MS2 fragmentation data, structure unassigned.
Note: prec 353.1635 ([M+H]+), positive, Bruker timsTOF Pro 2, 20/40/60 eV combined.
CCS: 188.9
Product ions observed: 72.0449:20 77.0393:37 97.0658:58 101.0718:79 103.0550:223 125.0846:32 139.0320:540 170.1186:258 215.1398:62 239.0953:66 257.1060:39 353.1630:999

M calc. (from [M+H]+): 353.1635 - 1.0073 = 352.1562 Da
formula_candidates=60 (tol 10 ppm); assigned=C18H25ClN2O3; error=+2.4 ppm; rdbe=7
The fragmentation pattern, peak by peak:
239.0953 C12H16ClN2O+, loss of C6H10O2
170.1186 C9H16NO2+, loss of C9H10ClNO
139.0320 C8H8Cl+, loss of C10H18N2O3
103.0550 C8H7+, loss of C10H19ClN2O3
101.0718 C4H9N2O+, loss of C14H17ClO2
Product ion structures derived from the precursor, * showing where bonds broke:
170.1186 *CN1CCOC2(CCOCC2)C1
139.0320 *C(C)c1ccc(Cl)cc1
103.0550 *c1ccc(C(*)C)cc1
These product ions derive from CC(NC(=O)CN1CCOC2(CCOCC2)C1)c1ccc(Cl)cc1, molecular formula C18H25ClN2O3.
